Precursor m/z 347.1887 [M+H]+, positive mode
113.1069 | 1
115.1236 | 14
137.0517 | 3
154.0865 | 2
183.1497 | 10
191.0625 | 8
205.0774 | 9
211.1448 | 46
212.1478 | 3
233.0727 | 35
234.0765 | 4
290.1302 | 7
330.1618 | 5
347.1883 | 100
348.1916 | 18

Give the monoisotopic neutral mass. 346.1805. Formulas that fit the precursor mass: C20H27ClN2O (+0.7 ppm), C18H23FN4O2 (+2.7 ppm), C14H29ClF2N2O3 (-5.9 ppm); 44 CHNOPSFCl formulas within 10 ppm. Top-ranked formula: C18H23FN4O2. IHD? 9. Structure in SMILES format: CC1CN(C(=O)CCCc2nc(-c3ccc(F)cc3)no2)CC(C)N1. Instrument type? Bruker timsTOF Pro 2. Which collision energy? 20 eV. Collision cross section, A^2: 175.3.
